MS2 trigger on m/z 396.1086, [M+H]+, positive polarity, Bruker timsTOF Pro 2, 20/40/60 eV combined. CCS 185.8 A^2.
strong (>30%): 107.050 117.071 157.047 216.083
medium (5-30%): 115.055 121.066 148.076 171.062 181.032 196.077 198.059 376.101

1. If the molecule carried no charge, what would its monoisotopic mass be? 395.1003
2. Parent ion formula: C19H20F2NO4S+
3. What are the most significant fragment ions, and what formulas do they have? 376.101 C19H19FNO4S+, 216.083 C10H12F2NO2+, 171.062 C9H9F2O+, 157.047 C8H7F2O+, 107.050 C7H7O+
4. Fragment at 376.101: C19H19FNO4S+
5. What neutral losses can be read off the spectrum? FH (hydrogen fluoride) to 376.101
6. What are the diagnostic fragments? 107.050 = hydroxybenzyl
7. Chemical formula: C19H19F2NO4S
8. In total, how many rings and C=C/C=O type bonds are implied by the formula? 10
9. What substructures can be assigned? amide; sulfone; benzene ring
10. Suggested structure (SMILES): O=C(CCc1ccc(OC(F)F)cc1)NC1CS(=O)(=O)Cc2ccccc21
